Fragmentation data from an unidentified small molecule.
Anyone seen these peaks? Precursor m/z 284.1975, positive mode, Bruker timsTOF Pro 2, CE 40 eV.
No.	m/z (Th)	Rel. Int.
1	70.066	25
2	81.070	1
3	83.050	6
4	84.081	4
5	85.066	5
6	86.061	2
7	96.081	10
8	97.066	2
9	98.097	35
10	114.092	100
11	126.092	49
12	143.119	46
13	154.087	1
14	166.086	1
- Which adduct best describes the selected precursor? [M+H]+
- Neutral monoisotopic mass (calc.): 283.1896
- Annotate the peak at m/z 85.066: C5H9O+
- From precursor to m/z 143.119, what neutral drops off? C7H11NO2
- What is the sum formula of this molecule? C14H25N3O3
- Rings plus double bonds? 4
- SMILES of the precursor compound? CC1CCC(C(N)=O)CN1C(=O)CNCC1CCCO1
- Best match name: 6-methyl-1-(2-{[(oxolan-2-yl)methyl]amino}acetyl)piperidine-3-carboxamide
